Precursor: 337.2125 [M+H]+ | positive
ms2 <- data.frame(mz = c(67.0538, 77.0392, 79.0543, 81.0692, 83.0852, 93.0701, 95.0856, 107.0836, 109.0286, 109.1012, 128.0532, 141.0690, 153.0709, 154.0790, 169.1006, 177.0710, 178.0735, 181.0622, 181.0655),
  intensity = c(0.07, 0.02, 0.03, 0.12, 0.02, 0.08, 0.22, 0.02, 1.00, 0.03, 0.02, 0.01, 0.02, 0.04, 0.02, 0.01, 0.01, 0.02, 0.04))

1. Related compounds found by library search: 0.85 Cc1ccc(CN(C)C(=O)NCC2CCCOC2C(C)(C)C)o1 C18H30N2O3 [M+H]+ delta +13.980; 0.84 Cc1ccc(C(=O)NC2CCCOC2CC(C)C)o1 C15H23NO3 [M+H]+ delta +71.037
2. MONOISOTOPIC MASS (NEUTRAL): 336.2049
3. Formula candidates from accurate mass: C18H28N2O4 (+0.9 ppm), C16H30F2N2OS (+1.6 ppm), C19H24N6 (-3.0 ppm), C21H27F3 (-3.8 ppm), C16H27F3N2O2 (+8.2 ppm); 25 CHNOPSFCl formulas within 10 ppm
4. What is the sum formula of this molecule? C18H28N2O4
5. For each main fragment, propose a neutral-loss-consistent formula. 109.1012 C8H13+, 109.0286 C6H5O2+, 95.0856 C7H11+, 93.0701 C7H9+, 81.0692 C6H9+, 79.0543 C6H7+, 67.0538 C5H7+
6. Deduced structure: Cc1occc1C(=O)NCC(=O)NC1(CO)CC(C)CC(C)(C)C1
7. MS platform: Bruker timsTOF Pro 2
8. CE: 60 eV
9. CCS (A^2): 178.5
